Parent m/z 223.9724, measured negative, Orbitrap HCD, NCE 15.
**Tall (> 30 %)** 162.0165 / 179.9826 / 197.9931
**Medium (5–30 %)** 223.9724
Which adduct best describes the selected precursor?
[M-H]-
Anyone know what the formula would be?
C7H3ClF3NO2
Groups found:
carboxylic acid, pyridine, trifluoromethyl, aryl chloride
Report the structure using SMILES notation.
O=C(O)c1ncc(C(F)(F)F)cc1Cl
